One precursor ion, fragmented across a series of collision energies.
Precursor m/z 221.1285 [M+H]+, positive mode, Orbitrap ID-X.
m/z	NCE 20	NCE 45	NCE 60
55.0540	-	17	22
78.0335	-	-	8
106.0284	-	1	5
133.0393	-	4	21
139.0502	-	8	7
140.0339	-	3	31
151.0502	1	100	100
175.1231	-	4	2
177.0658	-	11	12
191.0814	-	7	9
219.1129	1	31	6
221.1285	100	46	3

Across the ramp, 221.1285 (C12H17N2O2+) is the base peak at the low end and 151.0502 (C7H7N2O2+) at the high end.
formula	C12H16N2O2
smiles	CC1CCN(c2ccc(C(=O)O)cn2)CC1
